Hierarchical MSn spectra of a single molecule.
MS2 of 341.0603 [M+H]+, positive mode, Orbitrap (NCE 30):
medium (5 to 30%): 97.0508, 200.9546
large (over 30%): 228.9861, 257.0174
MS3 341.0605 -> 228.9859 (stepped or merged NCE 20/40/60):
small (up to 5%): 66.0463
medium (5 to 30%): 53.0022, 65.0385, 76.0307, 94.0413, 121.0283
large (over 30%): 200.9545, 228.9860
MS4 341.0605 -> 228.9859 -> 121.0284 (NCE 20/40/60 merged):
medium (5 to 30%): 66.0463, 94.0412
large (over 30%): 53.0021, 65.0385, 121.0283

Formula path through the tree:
C13H18BrN4O2+ -(C4H8N4)-> C9H10BrO2+
Question: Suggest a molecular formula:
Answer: C13H17BrN4O2
Question: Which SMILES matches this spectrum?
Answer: O(CC)c1cc(CNc2ncn[nH]2)cc(Br)c1OCC
